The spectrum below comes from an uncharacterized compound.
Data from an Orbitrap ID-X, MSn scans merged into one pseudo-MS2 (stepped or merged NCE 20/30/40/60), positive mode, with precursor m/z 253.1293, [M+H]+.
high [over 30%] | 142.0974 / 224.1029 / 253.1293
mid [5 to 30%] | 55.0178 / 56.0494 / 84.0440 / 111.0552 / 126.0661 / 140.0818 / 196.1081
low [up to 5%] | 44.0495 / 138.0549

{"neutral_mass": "252.1222", "precursor_ion": "C11H17N4O3+", "fragments": "224.1029 C10H14N3O3+; 196.1081 C9H14N3O2+; 142.0974 C6H12N3O+; 140.0818 C6H10N3O+; 56.0494 C3H6N+", "formula": "C11H16N4O3", "smiles": "C1(C(=O)N2CCN3C(=O)NCC3C2)CNC(=O)C1"}
